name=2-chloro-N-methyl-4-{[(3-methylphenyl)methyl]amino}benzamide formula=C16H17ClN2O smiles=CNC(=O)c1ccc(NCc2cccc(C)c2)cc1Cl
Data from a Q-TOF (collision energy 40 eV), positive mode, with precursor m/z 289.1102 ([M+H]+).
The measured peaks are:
(77.0397, 5%) [C6H5+]
(79.0554, 5%) [C6H7+]
(103.0551, 5%) [C8H7+]
(105.0709, 100%) [C8H9+]
(140.0272, 5%) [C7H7ClN+]
(258.0691, 9%) [C15H13ClNO+]
